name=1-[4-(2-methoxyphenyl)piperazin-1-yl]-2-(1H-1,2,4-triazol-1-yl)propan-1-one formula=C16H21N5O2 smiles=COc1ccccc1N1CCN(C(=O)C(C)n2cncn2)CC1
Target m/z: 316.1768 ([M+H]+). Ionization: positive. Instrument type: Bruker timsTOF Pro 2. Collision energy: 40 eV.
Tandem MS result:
190.1106 : 100 = C9H12N5+ | 191.1178 : 62 = C11H15N2O+ | 136.0759 : 36 = C8H10NO+ | 150.0918 : 28 = C9H12NO+ | 163.0870 : 24 = C9H11N2O+ | 193.1086 : 23 = C9H13N4O+ | 96.0559 : 20 = C4H6N3+ | 162.0917 : 20 = C10H12NO+ | 98.0602 : 18 = C5H8NO+ | 132.0683 : 16 = C8H8N2+ | 175.0879 : 14 = C10H11N2O+ | 120.0446 : 14 = C7H6NO+ | 219.1501 : 11 = C13H19N2O+ | 121.0525 : 11 = C5H5N4+ | 134.0606 : 9 = C8H8NO+ | 131.0609 : 9
CCS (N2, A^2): 170.6
